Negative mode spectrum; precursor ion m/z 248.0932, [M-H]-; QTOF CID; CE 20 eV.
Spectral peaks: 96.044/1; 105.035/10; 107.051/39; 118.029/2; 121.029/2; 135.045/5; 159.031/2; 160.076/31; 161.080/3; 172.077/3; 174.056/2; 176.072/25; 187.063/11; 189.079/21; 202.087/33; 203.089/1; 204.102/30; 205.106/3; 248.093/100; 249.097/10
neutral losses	CO2 (carbon dioxide) to 204.102, CH2O2 (formic acid (or H2O + CO)) to 202.087
formula	C13H15NO4
smiles	COc1ccc(C(=O)N2CCCC2C(=O)O)cc1
